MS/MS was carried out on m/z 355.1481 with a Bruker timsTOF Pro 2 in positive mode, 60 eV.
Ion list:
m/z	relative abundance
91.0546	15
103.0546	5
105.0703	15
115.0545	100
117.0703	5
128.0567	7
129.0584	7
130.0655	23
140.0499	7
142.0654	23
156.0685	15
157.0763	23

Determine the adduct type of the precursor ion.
[M+H]+
Fragment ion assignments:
142.0654 C10H8N+, 130.0655 C9H8N+, 115.0545 C9H7+
Based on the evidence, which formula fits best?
C20H22N2O2S
Rings/DBs:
11
Top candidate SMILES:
CC(C)(C)c1ccc(S(=O)(=O)NCc2nccc3ccccc23)cc1
